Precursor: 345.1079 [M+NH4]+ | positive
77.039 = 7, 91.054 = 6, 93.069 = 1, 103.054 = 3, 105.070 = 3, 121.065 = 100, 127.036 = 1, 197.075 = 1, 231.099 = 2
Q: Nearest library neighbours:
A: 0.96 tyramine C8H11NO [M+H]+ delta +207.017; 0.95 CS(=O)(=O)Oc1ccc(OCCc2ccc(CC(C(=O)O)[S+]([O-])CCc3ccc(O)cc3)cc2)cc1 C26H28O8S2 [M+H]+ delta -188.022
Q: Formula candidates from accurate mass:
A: C15H15F2NO3S (0.0 ppm), C7H17ClF3N5O2S (-0.9 ppm), C12H14ClN5O4 (+2.0 ppm), C13H9N7O4 (+7.6 ppm); 69 CHNOPSFCl formulas within 10 ppm
Q: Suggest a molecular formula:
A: C15H15F2NO3S
Q: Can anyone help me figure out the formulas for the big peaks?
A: 121.065 C8H9O+; 91.054 C7H7+; 77.039 C6H5+
Q: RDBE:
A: 8
Q: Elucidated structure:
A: Cc1cc(F)c(S(=O)(=O)NCc2cccc(CO)c2)cc1F
Q: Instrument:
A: Bruker timsTOF Pro 2
Q: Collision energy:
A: 40 eV
Q: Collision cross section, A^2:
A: 176.9
